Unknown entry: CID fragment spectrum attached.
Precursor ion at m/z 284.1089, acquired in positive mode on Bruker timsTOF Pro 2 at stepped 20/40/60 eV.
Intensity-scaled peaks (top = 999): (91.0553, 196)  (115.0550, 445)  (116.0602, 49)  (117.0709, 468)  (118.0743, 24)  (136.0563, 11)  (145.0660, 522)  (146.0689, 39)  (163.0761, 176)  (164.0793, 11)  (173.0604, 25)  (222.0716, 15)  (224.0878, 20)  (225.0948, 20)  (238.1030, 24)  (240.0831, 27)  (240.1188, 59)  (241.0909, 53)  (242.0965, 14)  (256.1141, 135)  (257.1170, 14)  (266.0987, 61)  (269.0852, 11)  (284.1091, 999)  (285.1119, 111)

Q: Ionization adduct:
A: [M+H]+
Q: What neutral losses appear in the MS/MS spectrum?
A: H2O (water) to 266.0987; CO (carbon monoxide) to 256.1141
Q: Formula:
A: C17H14FNO2
Q: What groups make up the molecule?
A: imide, benzene ring, aryl fluoride
Q: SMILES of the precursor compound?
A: CC1(C)C(=O)N(c2ccccc2F)C(=O)c2ccccc21
Q: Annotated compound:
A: 2-(2-fluorophenyl)-4,4-dimethyl-1,2,3,4-tetrahydroisoquinoline-1,3-dione
